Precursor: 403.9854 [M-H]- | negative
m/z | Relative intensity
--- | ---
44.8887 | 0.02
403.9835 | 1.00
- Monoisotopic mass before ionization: 404.9928
- Which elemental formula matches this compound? C13H9F6NO3S2
- Which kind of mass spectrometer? Orbitrap ID-X
- Which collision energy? NCE 20%
